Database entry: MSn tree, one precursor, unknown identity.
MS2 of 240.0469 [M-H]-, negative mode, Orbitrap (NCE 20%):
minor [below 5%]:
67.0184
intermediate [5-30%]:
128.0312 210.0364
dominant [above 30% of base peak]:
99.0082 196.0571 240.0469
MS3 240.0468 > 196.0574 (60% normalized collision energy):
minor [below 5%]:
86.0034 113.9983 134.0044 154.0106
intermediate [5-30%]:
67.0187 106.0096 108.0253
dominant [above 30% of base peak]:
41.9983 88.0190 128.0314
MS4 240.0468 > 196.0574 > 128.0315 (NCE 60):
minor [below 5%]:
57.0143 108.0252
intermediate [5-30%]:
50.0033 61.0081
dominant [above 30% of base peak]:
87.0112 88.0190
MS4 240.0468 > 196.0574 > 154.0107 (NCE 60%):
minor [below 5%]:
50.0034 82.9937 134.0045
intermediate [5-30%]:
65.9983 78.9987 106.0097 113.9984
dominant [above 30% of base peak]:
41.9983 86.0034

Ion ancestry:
C11H8F2NO3- -(CO2)-> C10H8F2NO- -(C4H4O)-> C6H4F2N-
C11H8F2NO3- -(CO2)-> C10H8F2NO- -(C3H6)-> C7H2F2NO-
Assigned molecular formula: C11H9F2NO3. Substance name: 1-(3,4-difluorophenyl)-5-oxopyrrolidine-3-carboxylic acid. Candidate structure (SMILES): O=C(O)C1CC(=O)N(c2ccc(F)c(F)c2)C1.
